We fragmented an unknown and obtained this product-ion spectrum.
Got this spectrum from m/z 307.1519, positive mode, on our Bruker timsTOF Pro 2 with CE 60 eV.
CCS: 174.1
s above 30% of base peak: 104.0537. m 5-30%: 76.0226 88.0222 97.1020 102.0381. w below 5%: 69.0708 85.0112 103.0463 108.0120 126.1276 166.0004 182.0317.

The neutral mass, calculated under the [M+H]+ assumption, is 307.1519 - 1.0073 = 306.1446 Da.
formula_candidates=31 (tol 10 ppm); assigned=C13H26N2O2S2; error=+3.4 ppm; rdbe=2
Peak-by-peak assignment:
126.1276 C8H16N+, loss of C5H11NO2S2
108.0120 C2H6NO2S+, loss of C11H21NS
104.0537 C4H10NS+, loss of C9H17NO2S
102.0381 C4H8NS+, loss of C9H19NO2S
97.1020 C7H13+, loss of C6H14N2O2S2
88.0222 C3H6NS+, loss of C10H21NO2S
76.0226 C2H6NS+, loss of C11H21NO2S
Structural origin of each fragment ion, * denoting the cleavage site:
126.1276 *CNC1CCCC1(C)C
108.0120 *NCCS(*)(=O)=O
104.0537 *N1CCSCC1
102.0381 *N1CCSCC1
Compound: 2,2-dimethyl-N-[2-(thiomorpholine-4-sulfonyl)ethyl]cyclopentan-1-amine. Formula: C13H26N2O2S2. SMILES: CC1(C)CCCC1NCCS(=O)(=O)N1CCSCC1.
